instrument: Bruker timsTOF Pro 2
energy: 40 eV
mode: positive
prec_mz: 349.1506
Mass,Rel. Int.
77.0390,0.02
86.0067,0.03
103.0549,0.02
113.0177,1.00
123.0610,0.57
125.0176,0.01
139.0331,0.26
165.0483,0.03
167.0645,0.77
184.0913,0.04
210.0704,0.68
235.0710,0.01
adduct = [M+H]+
neutral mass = 348.1420
precursor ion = C17H22FN4OS+
fragments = 210.0704 C9H12N3OS+; 165.0483 C8H9N2S+; 123.0610 C8H8F+
formula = C17H21FN4OS
rdbe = 9
groups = urea; benzene ring; piperidine; thiazole; aryl fluoride
smiles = C1CN(c2nccs2)CCC1NC(=O)NCc1ccc(C)c(F)c1
